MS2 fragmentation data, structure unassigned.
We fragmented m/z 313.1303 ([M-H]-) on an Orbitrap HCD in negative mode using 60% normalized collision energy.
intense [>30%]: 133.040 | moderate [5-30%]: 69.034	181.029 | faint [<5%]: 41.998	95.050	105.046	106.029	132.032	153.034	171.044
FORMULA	C16H18N4O3
SMILES	c1(CC(=O)NCCn2cc(-c3ccoc3)cn2)c(C)noc1C
